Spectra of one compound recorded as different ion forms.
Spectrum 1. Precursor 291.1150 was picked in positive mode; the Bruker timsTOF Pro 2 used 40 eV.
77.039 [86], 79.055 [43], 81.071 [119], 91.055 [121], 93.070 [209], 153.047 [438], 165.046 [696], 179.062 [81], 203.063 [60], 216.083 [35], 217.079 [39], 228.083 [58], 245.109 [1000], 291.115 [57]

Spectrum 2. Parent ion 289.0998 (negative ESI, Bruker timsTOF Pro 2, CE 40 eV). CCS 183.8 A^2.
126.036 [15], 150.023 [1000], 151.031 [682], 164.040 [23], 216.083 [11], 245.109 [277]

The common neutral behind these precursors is 290.1077 from 291.1150 as [M+H]+; 290.1071 from 289.0998 as [M-H]-.
{"formula": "C15H15FN2O3", "fragments": "from the [M+H]+ precursor, 245.109 C14H14FN2O+, 165.046 C8H6FN2O+, 153.047 C7H6FN2O+, 93.070 C7H9+, 81.071 C6H9+", "smiles": "O=C(O)C12CCCC1CN(c1nc3cc(F)ccc3o1)C2"}
